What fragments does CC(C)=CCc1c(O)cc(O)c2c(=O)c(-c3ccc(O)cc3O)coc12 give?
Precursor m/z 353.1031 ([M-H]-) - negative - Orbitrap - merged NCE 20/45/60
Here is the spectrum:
108.0211 3 C6H4O2-
109.0652 3
133.0288 8 C8H5O2-
133.0652 3
136.0159 5
149.0236 4 C8H5O3-
151.0756 10
163.0028 3
164.0107 3
175.0392 6 C10H7O3-
199.0393 5 C12H7O3-
201.0184 4
226.0626 3 C14H10O3-
240.0419 2 C14H8O4-
267.1017 3
284.0319 4 C15H8O6-
285.1125 7
297.0396 4 C16H9O6-
298.0475 7 C16H10O6-
353.1029 100 C20H17O6-
